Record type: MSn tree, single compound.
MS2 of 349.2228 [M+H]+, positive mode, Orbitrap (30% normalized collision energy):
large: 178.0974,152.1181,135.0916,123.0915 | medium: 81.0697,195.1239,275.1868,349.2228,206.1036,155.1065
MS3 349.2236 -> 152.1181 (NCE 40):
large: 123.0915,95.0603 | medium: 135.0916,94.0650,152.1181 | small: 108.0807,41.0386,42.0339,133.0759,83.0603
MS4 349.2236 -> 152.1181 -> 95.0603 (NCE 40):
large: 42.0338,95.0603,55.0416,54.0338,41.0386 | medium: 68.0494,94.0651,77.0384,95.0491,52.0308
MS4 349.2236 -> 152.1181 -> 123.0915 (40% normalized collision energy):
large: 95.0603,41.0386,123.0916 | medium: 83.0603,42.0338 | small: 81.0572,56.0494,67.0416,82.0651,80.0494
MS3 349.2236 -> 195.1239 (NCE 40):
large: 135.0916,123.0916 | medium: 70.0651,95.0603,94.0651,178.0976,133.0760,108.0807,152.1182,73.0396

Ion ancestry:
C18H29N4O3+ -(C10H15NO3)-> C8H14N3+ -(C3H7N)-> C5H7N2+
C18H29N4O3+ -(C10H15NO3)-> C8H14N3+ -(CH3N)-> C7H11N2+
C18H29N4O3+ -(C9H14O2)-> C9H15N4O+
Formula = C18H28N4O3
Smiles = O=C(OCC)C1CCC(NC(=O)N2CCC(c3cnn(C)c3)C2)CC1
